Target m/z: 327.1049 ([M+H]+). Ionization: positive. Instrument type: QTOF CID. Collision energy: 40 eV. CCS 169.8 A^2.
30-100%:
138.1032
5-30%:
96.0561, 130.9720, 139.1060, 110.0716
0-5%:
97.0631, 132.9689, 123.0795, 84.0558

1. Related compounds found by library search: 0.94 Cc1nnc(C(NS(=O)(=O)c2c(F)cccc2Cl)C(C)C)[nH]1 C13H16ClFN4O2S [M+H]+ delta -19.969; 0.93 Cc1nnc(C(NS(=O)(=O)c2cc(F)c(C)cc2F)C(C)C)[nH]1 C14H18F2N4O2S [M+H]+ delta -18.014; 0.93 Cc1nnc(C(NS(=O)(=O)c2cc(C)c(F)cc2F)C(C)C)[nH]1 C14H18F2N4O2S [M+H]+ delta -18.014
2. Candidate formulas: C14H25Cl2O2P (+2.2 ppm), C14H19ClN4OS (+2.5 ppm), C10H19ClN4O6 (-5.2 ppm), C10H23N4O2PS2 (-7.3 ppm); 70 CHNOPSFCl formulas within 10 ppm
3. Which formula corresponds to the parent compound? C14H19ClN4OS
4. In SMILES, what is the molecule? Cc1nnc(C(NC(=O)CCc2ccc(Cl)s2)C(C)C)[nH]1
5. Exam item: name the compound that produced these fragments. 3-(5-chlorothiophen-2-yl)-N-[2-methyl-1-(5-methyl-4H-1,2,4-triazol-3-yl)propyl]propanamide
